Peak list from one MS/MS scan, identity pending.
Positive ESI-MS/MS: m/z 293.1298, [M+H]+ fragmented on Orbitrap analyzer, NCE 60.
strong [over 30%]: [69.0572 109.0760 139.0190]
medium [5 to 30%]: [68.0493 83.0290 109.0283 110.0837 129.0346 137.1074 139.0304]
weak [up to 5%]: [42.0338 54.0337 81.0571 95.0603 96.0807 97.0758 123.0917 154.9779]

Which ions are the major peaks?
139.0190 C7H4FO2+; 137.1074 C8H13N2+; 129.0346 C6H6FO2+; 110.0837 C6H10N2+; 109.0760 C6H9N2+; 109.0283 C6H5O2+; 95.0603 C5H7N2+; 83.0290 C5H4F+
Can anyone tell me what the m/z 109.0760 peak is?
C6H9N2+
Going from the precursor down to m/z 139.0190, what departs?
C8H14N2O
Elemental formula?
C15H17FN2O3
How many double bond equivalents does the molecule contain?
8
Molecular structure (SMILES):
C(COc1cc(C(=O)O)ccc1F)Cc1c(C)n[nH]c1C
Name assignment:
Acoramidis
